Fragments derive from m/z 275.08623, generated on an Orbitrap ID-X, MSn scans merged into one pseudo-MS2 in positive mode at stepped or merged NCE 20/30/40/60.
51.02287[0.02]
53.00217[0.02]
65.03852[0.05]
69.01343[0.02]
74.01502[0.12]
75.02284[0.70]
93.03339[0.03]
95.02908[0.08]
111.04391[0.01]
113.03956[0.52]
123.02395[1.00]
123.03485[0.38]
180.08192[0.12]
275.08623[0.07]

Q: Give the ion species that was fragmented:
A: [M+H]+
Q: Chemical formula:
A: C11H15FN2O3S
Q: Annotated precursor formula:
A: C11H16FN2O3S+
Q: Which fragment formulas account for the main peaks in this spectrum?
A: 180.08192 C10H11FNO+, 123.02395 C7H4FO+, 95.02908 C6H4F+, 75.02284 C6H3+, 74.01502 C6H2+
Q: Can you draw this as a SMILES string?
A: CN(CCNS(C)(=O)=O)C(=O)c1ccc(F)cc1
